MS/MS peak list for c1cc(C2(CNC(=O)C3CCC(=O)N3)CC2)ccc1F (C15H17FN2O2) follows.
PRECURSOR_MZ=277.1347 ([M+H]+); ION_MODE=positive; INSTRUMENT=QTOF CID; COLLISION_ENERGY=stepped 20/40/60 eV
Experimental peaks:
> 30 %: [166.104 [C10H13FN+], 109.046 [C7H6F+], 149.077 [C10H10F+], 121.046 [C8H6F+], 84.046 [C4H6NO+], 101.040]
5–30 %: [129.068 [C5H9N2O2+], 134.053 [C9H7F+], 133.046 [C9H6F+], 277.136 [C15H18FN2O2+], 83.030, 75.024]
